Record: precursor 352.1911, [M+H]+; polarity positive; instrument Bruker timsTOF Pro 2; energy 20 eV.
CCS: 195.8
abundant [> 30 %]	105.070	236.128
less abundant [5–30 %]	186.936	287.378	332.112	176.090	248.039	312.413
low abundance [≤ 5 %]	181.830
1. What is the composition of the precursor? C22H26NO3+
2. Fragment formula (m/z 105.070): C8H9+
3. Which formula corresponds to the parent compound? C22H25NO3
4. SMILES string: Cc1ccc(CN(C(=O)C2COCCO2)C2CCc3ccccc32)cc1
